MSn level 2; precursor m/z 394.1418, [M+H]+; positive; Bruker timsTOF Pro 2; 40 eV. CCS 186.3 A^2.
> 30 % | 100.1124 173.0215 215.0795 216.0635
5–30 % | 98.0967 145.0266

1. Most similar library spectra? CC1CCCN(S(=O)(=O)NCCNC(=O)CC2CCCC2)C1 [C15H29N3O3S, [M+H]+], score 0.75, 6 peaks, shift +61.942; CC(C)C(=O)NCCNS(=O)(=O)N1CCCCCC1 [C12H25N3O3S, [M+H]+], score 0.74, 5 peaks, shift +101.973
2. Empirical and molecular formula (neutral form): C16H22F3N3O3S
3. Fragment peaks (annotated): 216.0635 C10H9F3NO+, 215.0795 C10H10F3N2+, 173.0215 C8H4F3O+, 145.0266 C7H4F3+, 100.1124 C6H14N+
4. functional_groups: amide; sulfonamide; benzene ring; piperidine; trifluoromethyl
5. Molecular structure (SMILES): CC1CCN(S(=O)(=O)NCCNC(=O)c2ccc(C(F)(F)F)cc2)CC1
